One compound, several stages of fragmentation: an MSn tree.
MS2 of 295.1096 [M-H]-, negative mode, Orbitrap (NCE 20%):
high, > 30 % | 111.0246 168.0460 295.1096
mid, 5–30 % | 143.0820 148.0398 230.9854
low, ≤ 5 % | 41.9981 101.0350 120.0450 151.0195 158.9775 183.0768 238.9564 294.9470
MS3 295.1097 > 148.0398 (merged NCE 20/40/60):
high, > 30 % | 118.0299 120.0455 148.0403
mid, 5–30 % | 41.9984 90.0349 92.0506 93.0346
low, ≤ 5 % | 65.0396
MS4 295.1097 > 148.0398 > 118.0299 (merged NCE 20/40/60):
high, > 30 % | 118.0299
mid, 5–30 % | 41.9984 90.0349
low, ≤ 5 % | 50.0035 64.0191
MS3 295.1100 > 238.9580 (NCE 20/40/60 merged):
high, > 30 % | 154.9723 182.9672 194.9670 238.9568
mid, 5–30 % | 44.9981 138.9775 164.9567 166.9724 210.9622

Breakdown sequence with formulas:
C14H16FN2O4- -(C6H10FNO2)-> C8H6NO2- -(CH2O)-> C7H4NO-
{"formula": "C14H17FN2O4", "smiles": "NC(=O)C1(O)CCN(C(=O)COc2ccccc2F)CC1"}
